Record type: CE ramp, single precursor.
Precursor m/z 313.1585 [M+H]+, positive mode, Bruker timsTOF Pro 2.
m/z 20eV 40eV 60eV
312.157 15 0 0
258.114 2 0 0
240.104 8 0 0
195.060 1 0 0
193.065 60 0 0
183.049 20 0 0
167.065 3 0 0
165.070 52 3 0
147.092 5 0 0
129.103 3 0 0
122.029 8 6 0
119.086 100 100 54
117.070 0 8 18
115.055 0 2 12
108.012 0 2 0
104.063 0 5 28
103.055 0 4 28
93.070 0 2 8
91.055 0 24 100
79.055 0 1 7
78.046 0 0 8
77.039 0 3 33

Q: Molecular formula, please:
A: C15H24N2O3S
Q: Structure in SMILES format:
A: S(=O)(=O)(c1c(C)cc(C)cc1C)N(CC)CC(=O)NCC
